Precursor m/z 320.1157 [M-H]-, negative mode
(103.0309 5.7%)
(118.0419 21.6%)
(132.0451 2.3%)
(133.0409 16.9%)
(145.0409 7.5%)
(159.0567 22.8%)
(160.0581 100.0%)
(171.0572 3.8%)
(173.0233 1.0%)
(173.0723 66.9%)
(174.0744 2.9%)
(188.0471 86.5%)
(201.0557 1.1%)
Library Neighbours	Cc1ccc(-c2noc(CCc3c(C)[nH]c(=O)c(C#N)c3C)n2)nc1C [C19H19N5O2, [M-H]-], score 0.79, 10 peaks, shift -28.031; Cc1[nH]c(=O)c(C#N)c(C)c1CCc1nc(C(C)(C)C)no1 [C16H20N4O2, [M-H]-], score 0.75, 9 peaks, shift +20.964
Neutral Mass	321.1226
Formula	C17H15N5O2
Fragments	173.0723 C10H9N2O-, 159.0567 C9H7N2O-, 145.0409 C8H5N2O-, 133.0409 C7H5N2O-, 118.0419 C6H4N3-
Smiles	Cc1[nH]c(=O)c(C#N)c(C)c1CCc1nc(-c2ccccn2)no1
Instrument	Bruker timsTOF Pro 2
Collision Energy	40 eV
Ccs	183.8
